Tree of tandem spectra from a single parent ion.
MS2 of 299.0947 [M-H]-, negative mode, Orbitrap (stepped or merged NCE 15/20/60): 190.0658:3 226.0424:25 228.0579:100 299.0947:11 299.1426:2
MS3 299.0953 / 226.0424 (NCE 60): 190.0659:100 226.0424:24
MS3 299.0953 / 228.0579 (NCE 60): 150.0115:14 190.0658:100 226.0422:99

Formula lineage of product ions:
C17H16ClN2O-, minus C3H7NO gives C14H9ClN-
C17H16ClN2O-, minus C3H5NO gives C14H11ClN-
formula: C17H17ClN2O
class: Organoheterocyclic compounds > Benzoxazines
smiles: CCN=C1Nc2ccc(Cl)cc2C(C)(c2ccccc2)O1
